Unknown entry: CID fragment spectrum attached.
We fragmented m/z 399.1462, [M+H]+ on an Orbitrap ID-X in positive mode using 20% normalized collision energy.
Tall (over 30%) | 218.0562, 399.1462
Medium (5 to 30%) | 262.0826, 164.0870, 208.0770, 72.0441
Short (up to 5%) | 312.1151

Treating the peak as [M+H]+ leaves a neutral of 399.1462 - 1.0073 = 398.1389 Da.
Of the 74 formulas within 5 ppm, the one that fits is C20H19FN4O4 (-0.3 ppm, RDBE 13).
Which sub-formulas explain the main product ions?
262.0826 C12H12N3O4+, loss of C8H8FN
218.0562 C10H8N3O3+, loss of C10H12FNO
208.0770 C11H11FNO2+, loss of C9H9N3O2
164.0870 C10H11FN+, loss of C10H9N3O4
72.0441 C3H6NO+, loss of C17H14FN3O3
Which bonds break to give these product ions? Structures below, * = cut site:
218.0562 *C(=O)c1cnc2c(c1)c(=O)n(C)c(=O)n2C
208.0770 *C(=O)N1CCOC(c2ccccc2F)C1
This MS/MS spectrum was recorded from Cn1c(=O)c2cc(C(=O)N3CCOC(c4ccccc4F)C3)cnc2n(C)c1=O, which has the formula C20H19FN4O4.
Stereo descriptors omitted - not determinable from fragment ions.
